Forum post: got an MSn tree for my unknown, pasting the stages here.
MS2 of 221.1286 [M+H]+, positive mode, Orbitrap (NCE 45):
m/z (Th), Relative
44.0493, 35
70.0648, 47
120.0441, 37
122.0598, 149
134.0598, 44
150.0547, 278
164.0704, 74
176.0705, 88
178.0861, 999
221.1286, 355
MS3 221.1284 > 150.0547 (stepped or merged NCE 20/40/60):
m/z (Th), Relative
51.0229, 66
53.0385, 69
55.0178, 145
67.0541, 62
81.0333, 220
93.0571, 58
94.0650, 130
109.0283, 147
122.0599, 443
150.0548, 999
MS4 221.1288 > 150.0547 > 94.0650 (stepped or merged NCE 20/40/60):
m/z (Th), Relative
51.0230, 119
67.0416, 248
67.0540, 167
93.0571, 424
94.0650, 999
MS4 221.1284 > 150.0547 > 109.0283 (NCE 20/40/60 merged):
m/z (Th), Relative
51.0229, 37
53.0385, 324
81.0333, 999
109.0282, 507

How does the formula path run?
C12H17N2O2+ -(C4H9N)-> C8H8NO2+ -(C2O2)-> C6H8N+
C12H17N2O2+ -(C4H9N)-> C8H8NO2+ -(C2H3N)-> C6H5O2+
Question: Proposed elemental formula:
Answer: C12H16N2O2
Question: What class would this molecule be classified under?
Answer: Diazinanes / Piperazines
Question: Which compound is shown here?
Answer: Eltoprazine
Question: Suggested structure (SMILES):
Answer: c1cc2c(c(N3CCNCC3)c1)OCCO2
